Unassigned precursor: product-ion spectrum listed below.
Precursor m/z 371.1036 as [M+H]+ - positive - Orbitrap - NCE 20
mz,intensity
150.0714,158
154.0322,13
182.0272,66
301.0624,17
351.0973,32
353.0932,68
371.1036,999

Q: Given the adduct [M+H]+, what is the neutral mass? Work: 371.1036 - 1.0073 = 370.0963 Da.
Candidate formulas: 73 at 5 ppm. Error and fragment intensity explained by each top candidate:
C17H17F3N2O2S +0.1 ppm, 100%
C19H15FN2O5 -0.5 ppm, 96%
C11H19FN4O7S +1.3 ppm, 100%
C12H15FN8O3S -2.3 ppm, 100%
Spectrum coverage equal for C17H17F3N2O2S and C11H19FN4O7S. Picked C17H17F3N2O2S, +0.1 ppm, RDBE 9.
Sub-formulas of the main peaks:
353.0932 C17H16F3N2OS+, loss of water (H2O)
351.0973 C17H17F2N2O2S+, loss of hydrogen fluoride (FH)
182.0272 C8H8NO2S+, loss of C9H10F3N
150.0714 C9H9FN+, loss of C8H9F2NO2S
Rough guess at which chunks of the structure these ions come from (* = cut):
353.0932 *CCCC(*)c1ncc(C(=O)N(C)Cc2ccccc2C(F)(F)F)s1
182.0272 *C(=O)c1cnc(C2CCCO2)s1
Compound: CN(Cc1ccccc1C(F)(F)F)C(=O)c1cnc(C2CCCO2)s1; Formula: C17H17F3N2O2S
